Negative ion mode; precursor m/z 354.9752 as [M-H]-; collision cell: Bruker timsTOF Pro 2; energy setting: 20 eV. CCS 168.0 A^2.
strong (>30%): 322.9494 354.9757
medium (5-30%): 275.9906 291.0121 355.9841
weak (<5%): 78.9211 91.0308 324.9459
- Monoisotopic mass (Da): 355.9830
- Precursor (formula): C13H12BrN2O3S-
- Fragment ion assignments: 322.9494 C12H8BrN2O2S-; 91.0308 C5H3N2-
- Which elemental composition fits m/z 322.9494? C12H8BrN2O2S-
- Which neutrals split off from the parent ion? CH4O (methanol) to 322.9494
- Empirical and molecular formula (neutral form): C13H13BrN2O3S
- Double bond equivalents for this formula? 8
- Annotated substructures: methoxy, aniline nitrogen, sulfonamide, benzene ring, pyridine, aryl bromide
- Proposed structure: COc1cc(C)c(Br)cc1S(=O)(=O)Nc1ccccn1
